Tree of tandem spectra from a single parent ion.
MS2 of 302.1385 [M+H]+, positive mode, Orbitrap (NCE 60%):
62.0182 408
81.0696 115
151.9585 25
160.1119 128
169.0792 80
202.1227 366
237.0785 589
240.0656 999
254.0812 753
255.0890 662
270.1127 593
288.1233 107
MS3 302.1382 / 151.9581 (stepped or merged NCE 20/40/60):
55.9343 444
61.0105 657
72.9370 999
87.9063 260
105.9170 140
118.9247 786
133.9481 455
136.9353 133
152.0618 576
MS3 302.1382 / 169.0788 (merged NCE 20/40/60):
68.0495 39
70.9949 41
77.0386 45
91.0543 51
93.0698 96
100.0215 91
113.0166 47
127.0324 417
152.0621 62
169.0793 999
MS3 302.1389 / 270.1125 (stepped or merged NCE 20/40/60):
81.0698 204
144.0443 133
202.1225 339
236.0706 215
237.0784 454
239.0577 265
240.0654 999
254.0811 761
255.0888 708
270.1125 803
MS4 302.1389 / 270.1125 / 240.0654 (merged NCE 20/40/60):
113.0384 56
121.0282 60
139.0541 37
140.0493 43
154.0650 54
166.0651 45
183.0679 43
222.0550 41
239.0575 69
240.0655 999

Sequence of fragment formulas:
C17H20NO4+, minus CH4O gives C16H16NO3+, minus C2H6 gives C14H10NO3+
Question: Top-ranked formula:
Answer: C17H19NO4
Question: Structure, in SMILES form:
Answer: COC(=O)c1c(O)cc(C(C)(C)C)n(-c2ccccc2)c1=O
